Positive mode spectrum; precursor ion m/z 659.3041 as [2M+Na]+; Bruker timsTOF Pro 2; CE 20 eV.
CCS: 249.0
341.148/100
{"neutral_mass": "318.1580", "formula": "C17H22N2O4", "fragments": "341.148 C17H22N2NaO4+"}
